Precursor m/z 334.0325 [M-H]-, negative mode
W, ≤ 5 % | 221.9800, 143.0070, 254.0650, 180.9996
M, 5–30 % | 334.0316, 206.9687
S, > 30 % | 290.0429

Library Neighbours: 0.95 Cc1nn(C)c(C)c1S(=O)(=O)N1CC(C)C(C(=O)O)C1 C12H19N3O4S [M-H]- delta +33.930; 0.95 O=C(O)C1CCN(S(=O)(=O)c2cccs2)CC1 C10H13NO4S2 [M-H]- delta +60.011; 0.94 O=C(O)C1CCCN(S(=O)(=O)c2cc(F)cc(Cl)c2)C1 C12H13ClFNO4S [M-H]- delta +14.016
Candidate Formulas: C13H15ClFNO4S (+1.0 ppm), C12H14ClNO8 (-3.0 ppm), C8H11Cl2N9O2 (-4.5 ppm), C17H4F3N5 (-6.3 ppm); 97 CHNOPSFCl formulas within 10 ppm
Formula: C13H15ClFNO4S
Precursor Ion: C13H14ClFNO4S-
Fragments: 290.0429 C12H14ClFNO2S-; 221.9800 C7H6ClFNO2S-; 206.9687 C7H5ClFO2S-; 143.0070 C7H5ClF-
Smiles: Cc1cc(S(=O)(=O)N2CC(C)C(C(=O)O)C2)c(Cl)cc1F
Instrument: Bruker timsTOF Pro 2
Collision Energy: stepped 20/40/60 eV
Ccs: 167.4
